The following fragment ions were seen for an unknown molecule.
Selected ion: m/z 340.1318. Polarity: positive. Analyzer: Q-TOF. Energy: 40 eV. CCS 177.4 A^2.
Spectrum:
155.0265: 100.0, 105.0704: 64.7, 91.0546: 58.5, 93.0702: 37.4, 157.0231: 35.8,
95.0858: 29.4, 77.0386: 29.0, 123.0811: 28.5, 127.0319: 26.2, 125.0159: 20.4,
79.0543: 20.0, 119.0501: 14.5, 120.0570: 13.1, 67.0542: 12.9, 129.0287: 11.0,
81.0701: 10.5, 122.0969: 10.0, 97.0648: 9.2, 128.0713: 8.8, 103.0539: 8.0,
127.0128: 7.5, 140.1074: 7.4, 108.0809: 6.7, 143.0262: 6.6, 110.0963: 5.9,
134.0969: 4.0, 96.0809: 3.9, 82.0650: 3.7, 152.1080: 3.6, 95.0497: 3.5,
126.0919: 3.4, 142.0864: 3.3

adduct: [M+H]+
formula: C17H22ClNO4
smiles: C1CC2(CCO1)C(O)CC2NC(=O)COc1cc(C)ccc1Cl
name: 2-(2-chloro-5-methylphenoxy)-N-[(1R,3R)-3-hydroxy-7-oxaspiro[3.5]nonan-1-yl]acetamide
